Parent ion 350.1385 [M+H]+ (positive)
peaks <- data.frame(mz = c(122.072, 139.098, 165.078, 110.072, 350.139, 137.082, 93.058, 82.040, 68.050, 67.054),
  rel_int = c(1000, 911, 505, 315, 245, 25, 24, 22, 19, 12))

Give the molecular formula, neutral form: C16H20ClN5O2. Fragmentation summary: 165.078 C7H9N4O+, 139.098 C6H11N4+, 122.072 C6H8N3+. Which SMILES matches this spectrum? CC(CNC(=O)NCc1nnc2n1CCC2)Oc1cccc(Cl)c1. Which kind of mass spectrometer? Bruker timsTOF Pro 2. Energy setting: 20/40/60 eV combined. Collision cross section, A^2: 174.5.
